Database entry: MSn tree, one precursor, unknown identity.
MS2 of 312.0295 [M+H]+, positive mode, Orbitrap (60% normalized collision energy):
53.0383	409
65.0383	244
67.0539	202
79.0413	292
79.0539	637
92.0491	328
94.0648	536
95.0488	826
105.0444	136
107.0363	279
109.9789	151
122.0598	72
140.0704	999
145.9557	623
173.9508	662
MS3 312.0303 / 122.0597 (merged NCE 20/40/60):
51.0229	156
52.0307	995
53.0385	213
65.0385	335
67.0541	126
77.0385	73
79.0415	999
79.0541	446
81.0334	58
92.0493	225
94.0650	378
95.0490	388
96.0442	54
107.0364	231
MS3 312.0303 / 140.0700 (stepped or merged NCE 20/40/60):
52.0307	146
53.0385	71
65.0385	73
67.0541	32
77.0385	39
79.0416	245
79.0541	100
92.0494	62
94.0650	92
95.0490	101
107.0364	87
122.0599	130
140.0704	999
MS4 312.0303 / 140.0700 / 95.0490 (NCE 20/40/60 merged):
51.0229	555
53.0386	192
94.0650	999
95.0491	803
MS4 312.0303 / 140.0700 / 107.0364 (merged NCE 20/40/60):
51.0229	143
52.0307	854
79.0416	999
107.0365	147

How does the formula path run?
C13H12Cl2N3O2+, minus C6H4Cl2N2O gives C7H8NO+
What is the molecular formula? C13H11Cl2N3O2. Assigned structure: c1ncc(Cl)c(C(=O)NCc2cccc(OC)n2)c1Cl.
